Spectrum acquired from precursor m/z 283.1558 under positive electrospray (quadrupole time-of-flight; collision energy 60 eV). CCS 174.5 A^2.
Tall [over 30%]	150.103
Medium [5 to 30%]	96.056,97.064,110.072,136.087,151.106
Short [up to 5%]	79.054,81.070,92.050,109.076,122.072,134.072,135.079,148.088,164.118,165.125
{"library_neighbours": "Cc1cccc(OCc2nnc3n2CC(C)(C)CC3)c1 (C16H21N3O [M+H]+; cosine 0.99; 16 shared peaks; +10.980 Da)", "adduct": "[M+H]+", "neutral_mass": "282.1481", "candidate_formulas": "C8H20ClFN8 (+0.6 ppm), C16H18N4O (+1.6 ppm), C16H26S2 (+3.3 ppm), C9H15FN10 (+7.1 ppm), C12H24ClFN2O2 (-8.9 ppm); 18 CHNOPSFCl formulas within 10 ppm", "formula": "C16H18N4O", "fragments": "150.103 C8H12N3+; 136.087 C7H10N3+; 122.072 C6H8N3+; 110.072 C5H8N3+; 96.056 C4H6N3+", "groups": "nitrile; benzene ring", "smiles": "CC1(C)CCc2nnc(COc3ccc(C#N)cc3)n2C1"}
